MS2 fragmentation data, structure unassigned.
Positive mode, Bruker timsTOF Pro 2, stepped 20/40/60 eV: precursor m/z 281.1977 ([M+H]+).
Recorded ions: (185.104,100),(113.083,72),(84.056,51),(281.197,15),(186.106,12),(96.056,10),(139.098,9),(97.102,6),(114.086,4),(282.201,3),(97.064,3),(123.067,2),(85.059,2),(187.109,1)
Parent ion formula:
C14H25N4O2+
Which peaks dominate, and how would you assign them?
185.104 C7H13N4O2+; 139.098 C6H11N4+; 113.083 C4H9N4+; 96.056 C4H6N3+; 84.056 C3H6N3+
Which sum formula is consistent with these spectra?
C14H24N4O2
Groups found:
amide
SMILES:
CC(OC1CCCCCC1)C(=O)NCc1nncn1C
